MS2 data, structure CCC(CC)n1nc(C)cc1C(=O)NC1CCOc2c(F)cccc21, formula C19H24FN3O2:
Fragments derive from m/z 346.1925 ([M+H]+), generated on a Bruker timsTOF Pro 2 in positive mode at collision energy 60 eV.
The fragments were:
77.0395=10
103.0549=55
109.0405=100
123.0610=31 <C8H8F+>
131.0499=3
151.0562=13 <C9H8FO+>
